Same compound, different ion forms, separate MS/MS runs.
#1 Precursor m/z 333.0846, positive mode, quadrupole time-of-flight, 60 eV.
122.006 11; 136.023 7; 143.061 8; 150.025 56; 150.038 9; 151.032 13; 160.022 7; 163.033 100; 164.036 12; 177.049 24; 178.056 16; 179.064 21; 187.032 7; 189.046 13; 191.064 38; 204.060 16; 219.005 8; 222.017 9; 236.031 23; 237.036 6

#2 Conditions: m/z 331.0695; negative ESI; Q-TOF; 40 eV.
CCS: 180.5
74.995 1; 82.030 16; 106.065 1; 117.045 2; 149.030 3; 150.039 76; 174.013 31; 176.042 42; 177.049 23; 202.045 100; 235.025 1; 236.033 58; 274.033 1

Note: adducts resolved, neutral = 332.0773 from 333.0846 as [M+H]+; 332.0768 from 331.0695 as [M-H]-.
Formula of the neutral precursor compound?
C15H16N4OS2
Major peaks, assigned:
from the [M+H]+ precursor, 236.031 C10H10N3S2+, 222.017 C9H8N3S2+, 204.060 C10H10N3S+, 191.064 C10H11N2S+, 189.046 C10H9N2S+
Tentative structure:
Cc1cc(CSc2nc(N)c3c4c(sc3n2)CCCC4)no1
